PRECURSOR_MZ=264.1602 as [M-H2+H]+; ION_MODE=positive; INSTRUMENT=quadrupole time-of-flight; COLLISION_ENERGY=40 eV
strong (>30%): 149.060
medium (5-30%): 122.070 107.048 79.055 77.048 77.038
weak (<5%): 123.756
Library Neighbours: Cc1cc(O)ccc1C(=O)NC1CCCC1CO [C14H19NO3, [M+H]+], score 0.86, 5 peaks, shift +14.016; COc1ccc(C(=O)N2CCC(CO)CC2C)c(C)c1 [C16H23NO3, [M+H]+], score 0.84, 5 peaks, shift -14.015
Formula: C15H23NO3
Fragments: 149.060 C9H9O2+, 122.070 C8H10O+, 107.048 C7H7O+, 79.055 C6H7+, 77.038 C6H5+
Smiles: Cc1oc(C(C)C)cc1C(=O)NCC1(C)CCOC1
